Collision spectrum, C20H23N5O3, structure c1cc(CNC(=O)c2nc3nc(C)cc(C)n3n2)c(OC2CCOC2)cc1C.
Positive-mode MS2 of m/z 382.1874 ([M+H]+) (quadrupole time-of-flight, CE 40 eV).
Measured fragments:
High (over 30%): 173.097 [C12H13O+] 145.102 [C11H13+] 135.081 [C9H11O+] 123.081 [C8H11O+] | Mid (5 to 30%): 175.062 [C8H7N4O+] 158.073 147.081 [C10H11O+] 119.086 [C9H11+]
CCS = 191.9
